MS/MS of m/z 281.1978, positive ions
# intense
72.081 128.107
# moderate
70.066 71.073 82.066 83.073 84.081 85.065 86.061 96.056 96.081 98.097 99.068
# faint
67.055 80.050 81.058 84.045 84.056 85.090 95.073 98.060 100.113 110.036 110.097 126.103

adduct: [M+H]+
formula: C14H24N4O2
fragments: 128.107 C7H14NO+, 98.097 C6H12N+, 96.056 C4H6N3+, 86.061 C4H8NO+, 84.081 C5H10N+, 72.081 C4H10N+, 71.073 C4H9N+, 70.066 C4H8N+
name: 2-(6-methyl-1,4-oxazepan-4-yl)-N-(2-propyl-2,3-dihydro-1H-pyrazol-3-ylidene)acetamide
smiles: C(=O)(CN1CCOCC(C)C1)N=c1cc[nH]n1CCC
instrument: Bruker timsTOF Pro 2
collision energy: 60 eV
ccs: 170.3
